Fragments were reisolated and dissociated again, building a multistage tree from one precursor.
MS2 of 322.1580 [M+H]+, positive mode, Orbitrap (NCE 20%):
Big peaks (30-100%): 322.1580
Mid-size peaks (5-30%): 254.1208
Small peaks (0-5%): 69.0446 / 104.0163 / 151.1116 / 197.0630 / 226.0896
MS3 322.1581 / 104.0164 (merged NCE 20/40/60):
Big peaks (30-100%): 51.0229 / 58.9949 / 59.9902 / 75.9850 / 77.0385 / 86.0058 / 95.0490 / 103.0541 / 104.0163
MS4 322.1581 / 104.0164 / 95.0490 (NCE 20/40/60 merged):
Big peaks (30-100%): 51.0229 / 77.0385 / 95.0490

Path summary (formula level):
C16H24N3O2S+, minus C13H18N2O gives C3H6NOS+
1. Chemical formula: C16H23N3O2S
2. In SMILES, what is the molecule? Cc1cc(C)c(C)c(S(=O)(=O)NCCCn2ccnc2)c1C
3. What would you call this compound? N-(3-Imidazol-1-yl-propyl)-2,3,5,6-tetramethyl-benzenesulfonamide
